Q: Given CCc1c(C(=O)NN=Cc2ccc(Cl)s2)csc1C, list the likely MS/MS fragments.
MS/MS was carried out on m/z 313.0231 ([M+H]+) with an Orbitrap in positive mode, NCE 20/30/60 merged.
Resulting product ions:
• 153.037,100
• 313.023,82
• 127.057,78
• 143.967,68
• 125.042,38
• 186.973,32
• 99.026,26
• 97.010,23
• 108.998,14
• 91.054,11
• 135.026,10
• 152.053,8
• 295.013,8
• 111.026,7
• 72.984,6
• 130.971,6
• 144.975,5
• 58.995,3
• 195.058,3
